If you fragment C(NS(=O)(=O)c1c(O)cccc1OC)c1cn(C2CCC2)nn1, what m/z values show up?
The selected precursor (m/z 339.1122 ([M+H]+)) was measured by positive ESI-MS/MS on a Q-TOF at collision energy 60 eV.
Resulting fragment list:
STRONG: 70.0662 77.0396 [C6H5+] 79.0553 [C6H7+] 108.0815
MEDIUM: 80.0505 93.0580 106.0658 108.0214
CCS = 178.6
